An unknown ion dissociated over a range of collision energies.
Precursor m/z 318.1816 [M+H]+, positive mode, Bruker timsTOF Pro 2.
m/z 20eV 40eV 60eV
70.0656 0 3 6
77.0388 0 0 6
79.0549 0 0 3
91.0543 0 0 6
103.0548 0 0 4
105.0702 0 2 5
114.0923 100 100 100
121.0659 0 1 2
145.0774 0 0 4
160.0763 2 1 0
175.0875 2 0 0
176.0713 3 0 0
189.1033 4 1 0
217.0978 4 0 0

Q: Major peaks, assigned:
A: 114.0923 C6H12NO+
Q: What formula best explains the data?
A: C17H23N3O3
Q: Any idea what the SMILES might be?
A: Cc1cc(C)cc(OCc2noc(CN(CCO)C3CC3)n2)c1
